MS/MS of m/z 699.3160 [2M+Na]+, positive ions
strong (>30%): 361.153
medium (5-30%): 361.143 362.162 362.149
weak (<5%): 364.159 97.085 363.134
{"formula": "C20H22N2O3", "instrument": "Bruker timsTOF Pro 2", "collision_energy": "60 eV", "ccs": "255.7"}
